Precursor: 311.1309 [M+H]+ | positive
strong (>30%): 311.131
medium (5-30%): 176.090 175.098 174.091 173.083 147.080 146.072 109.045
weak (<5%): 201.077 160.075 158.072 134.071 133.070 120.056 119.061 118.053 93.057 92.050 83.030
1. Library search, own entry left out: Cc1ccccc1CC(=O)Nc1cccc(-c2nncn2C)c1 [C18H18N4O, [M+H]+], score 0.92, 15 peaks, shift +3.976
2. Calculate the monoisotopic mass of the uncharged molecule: 310.1230
3. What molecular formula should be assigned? C17H15FN4O
4. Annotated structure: Cn1cnnc1-c1cccc(NC(=O)Cc2ccccc2F)c1
5. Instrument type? Bruker timsTOF Pro 2
6. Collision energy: stepped 20/40/60 eV
7. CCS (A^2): 176.7
